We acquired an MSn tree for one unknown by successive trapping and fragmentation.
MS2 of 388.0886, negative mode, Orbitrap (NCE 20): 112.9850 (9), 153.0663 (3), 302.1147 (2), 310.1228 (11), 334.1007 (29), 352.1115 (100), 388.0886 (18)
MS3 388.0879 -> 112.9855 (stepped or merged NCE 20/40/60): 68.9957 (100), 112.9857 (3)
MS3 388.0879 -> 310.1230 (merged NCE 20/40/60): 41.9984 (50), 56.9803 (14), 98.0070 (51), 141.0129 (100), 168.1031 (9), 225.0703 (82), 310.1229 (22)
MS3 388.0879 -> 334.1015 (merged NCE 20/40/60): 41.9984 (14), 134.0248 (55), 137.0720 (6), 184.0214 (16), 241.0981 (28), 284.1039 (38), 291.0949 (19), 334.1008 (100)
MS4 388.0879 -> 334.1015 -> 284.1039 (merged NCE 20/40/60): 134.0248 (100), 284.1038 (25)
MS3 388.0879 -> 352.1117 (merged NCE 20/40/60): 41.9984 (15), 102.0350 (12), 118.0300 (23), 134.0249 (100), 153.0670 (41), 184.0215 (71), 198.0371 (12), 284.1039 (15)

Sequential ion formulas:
C16H17ClF2N3O4- -(ClH3O)-> C16H14F2N3O3- -(CF2)-> C15H14N3O3-
C16H17ClF2N3O4- -(ClH)-> C16H16F2N3O4-
{"adduct": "[M+Cl]-", "formula": "C16H17F2N3O4", "smiles": "NC(=O)C1(NC(=O)CN2C(=O)C(F)(F)Oc3ccccc32)CCCC1"}
